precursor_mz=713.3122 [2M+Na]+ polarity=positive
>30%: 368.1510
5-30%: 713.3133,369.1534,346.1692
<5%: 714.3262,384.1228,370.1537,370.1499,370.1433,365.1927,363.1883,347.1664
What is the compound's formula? C16H27NO5S. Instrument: Bruker timsTOF Pro 2. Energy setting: 20 eV. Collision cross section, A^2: 257.4.
